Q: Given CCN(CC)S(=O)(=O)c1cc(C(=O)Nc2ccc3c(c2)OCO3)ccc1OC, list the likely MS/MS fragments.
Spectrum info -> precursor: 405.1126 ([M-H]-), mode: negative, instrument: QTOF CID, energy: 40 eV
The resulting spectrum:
107.037 14 C6H5NO-
118.030 11 C7H4NO-
132.008 9 C7H2NO2-
134.025 38 C7H4NO2-
136.044 55 C4H10NO2S-
210.055 8 C13H8NO2-
211.064 23
212.072 57 C13H10NO2-
225.043 23
226.049 20 C13H8NO3-
226.057 6 C10H12NO3S-
227.063 72
239.059 20
240.066 86 C14H10NO3-
254.046 35 C14H8NO4-
255.055 40
268.062 100 C15H10NO4-
361.087 62 C17H17N2O5S-
376.113 23 C18H20N2O5S-
405.111 8 C19H21N2O6S-
